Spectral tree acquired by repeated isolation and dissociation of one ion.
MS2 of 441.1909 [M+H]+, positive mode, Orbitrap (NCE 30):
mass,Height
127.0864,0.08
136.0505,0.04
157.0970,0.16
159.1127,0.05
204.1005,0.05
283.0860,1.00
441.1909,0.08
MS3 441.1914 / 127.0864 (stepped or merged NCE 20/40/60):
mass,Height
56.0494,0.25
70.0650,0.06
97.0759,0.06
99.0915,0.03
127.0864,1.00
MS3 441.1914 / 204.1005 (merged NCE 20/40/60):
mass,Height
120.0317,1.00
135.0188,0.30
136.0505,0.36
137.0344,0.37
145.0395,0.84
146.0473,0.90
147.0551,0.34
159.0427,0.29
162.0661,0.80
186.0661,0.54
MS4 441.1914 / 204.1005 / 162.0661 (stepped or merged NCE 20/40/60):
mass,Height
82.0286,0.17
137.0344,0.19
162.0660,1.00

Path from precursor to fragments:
C18H29N6O5S+, minus C12H18N4O4S gives C6H11N2O+
C18H29N6O5S+, minus C8H17N2O4S gives C10H12N4O+, minus C2H4N gives C8H8N3O+
Determine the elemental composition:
C18H28N6O5S
Suggested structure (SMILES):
COCCN1CCN(C(=O)Nc2ccc(N3CCN(S(C)(=O)=O)CC3)nc2)CC1=O
